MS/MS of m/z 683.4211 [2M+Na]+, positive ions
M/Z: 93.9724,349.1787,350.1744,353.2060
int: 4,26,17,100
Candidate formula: C17H26N6O
What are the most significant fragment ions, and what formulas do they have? 353.2060 C17H26N6NaO+
MS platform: Bruker timsTOF Pro 2
Collision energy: 20 eV
CCS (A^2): 265.1
